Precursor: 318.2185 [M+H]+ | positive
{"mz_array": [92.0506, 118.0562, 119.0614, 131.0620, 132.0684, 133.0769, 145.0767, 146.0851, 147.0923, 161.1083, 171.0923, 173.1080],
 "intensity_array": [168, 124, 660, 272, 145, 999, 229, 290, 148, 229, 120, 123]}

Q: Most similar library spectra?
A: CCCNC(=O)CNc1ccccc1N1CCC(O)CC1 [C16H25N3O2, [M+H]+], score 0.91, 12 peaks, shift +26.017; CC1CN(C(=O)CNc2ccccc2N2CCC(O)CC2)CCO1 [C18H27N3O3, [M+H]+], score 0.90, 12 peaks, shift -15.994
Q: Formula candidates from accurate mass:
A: C18H27N3O2 (+2.8 ppm), C13H27F4N3O (+6.9 ppm), C15H31N3O2S (-7.8 ppm); 13 CHNOPSFCl formulas within 10 ppm
Q: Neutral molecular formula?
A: C18H27N3O2
Q: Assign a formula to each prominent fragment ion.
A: 161.1083 C10H13N2+, 146.0851 C9H10N2+, 133.0769 C8H9N2+, 131.0620 C8H7N2+, 119.0614 C7H7N2+
Q: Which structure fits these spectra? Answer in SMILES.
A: CC(NC(=O)CNc1ccccc1N1CCC(O)CC1)C1CC1
Q: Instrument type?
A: Bruker timsTOF Pro 2
Q: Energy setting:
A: 60 eV
Q: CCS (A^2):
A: 178.8
